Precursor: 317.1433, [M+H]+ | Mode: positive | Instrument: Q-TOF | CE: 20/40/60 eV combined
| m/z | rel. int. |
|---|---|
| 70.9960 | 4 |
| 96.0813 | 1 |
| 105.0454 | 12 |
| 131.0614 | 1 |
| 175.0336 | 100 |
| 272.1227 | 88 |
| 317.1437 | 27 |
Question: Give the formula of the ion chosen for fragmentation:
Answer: C16H21N4OS+
Question: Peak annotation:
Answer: 272.1227 C15H18N3S+, 175.0336 C9H7N2S+, 105.0454 C6H5N2+
Question: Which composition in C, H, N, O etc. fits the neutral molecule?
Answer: C16H20N4OS
Question: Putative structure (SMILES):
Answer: CC1(C(N)=O)CCCCN1Cc1csc(-c2ccccn2)n1
Question: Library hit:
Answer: 2-methyl-1-{[2-(pyridin-2-yl)-1,3-thiazol-4-yl]methyl}piperidine-2-carboxamide
